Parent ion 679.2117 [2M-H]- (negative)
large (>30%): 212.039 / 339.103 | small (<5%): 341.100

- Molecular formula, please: C15H20N2O5S
- Annotate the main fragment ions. 212.039 C9H10NO3S-
- Predicted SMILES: CC(=O)Nc1cc(S(=O)(=O)N2CCCCC2C(=O)O)ccc1C
- MS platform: Bruker timsTOF Pro 2
- Collision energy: 40 eV
- Collision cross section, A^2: 243.4
